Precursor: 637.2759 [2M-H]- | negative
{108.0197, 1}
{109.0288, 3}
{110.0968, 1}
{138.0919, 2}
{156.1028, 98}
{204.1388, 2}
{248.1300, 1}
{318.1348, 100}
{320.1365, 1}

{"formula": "C17H21NO5", "fragments": "318.1348 C17H20NO5-, 156.1028 C8H14NO2-", "groups": "carboxylic acid, amide, benzene ring, piperidine", "smiles": "O=C(O)CCC1CCCCN1C(=O)C1COc2ccccc2O1", "instrument": "Bruker timsTOF Pro 2", "collision_energy": "20/40/60 eV combined", "ccs": "238.6"}
